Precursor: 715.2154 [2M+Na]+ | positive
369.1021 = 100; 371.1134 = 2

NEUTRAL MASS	346.1129
FORMULA	C18H16F2N2O3
INSTRUMENT	Bruker timsTOF Pro 2
COLLISION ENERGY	60 eV
CCS	270.9
